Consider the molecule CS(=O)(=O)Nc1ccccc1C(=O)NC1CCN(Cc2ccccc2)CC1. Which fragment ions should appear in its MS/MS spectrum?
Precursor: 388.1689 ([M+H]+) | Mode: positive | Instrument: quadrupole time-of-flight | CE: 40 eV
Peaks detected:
strong (>30%): 91.0545 [C7H7+] 174.1283 [C12H16N+] 198.0229 [C8H8NO3S+]
medium (5-30%): 82.0653 [C5H8N+] 120.0447 [C7H6NO+] 132.0811 [C9H10N+] 134.0604 [C8H8NO+] 144.0811 [C10H10N+] 172.1127 [C12H14N+] 173.1204 [C12H15N+] 191.1547 [C12H19N2+] 388.1700 [C20H26N3O3S+]
